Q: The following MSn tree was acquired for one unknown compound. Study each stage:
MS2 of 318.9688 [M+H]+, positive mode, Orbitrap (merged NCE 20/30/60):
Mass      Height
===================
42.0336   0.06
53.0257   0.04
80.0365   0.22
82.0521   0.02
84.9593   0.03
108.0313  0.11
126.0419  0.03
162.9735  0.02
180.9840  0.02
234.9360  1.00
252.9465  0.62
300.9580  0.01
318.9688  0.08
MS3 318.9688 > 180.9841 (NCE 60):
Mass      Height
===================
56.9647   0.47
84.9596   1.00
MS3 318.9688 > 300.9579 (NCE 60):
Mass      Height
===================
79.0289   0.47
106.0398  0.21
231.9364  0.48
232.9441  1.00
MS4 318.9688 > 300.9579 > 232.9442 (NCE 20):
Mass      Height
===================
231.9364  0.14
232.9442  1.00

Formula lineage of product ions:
C8H8IN4O2+ -(H2O)-> C8H6IN4O+ -(C3H2NO)-> C5H4IN3+
Formula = C8H7IN4O2
Smiles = Cn1cc(I)c(C(=O)Nc2ccon2)n1
